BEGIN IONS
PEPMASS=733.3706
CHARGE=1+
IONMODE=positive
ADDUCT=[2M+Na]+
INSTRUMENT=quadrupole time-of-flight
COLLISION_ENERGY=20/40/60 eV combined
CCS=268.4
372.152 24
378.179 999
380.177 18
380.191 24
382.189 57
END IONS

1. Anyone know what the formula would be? C20H25N3O3
2. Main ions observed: 378.179 C20H25N3NaO3+
